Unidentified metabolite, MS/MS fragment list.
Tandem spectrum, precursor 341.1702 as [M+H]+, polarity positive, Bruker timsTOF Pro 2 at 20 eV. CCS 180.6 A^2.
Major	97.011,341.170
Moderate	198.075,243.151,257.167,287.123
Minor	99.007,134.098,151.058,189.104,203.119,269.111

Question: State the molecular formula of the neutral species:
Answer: C17H25FN2O2S
Question: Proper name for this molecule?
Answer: 2-(cyclopropylmethoxy)-N-{[(2S,4S)-4-fluoro-1-[(thiophen-2-yl)methyl]pyrrolidin-2-yl]methyl}propanamide
Question: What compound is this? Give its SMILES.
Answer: CC(OCC1CC1)C(=O)NCC1CC(F)CN1Cc1cccs1
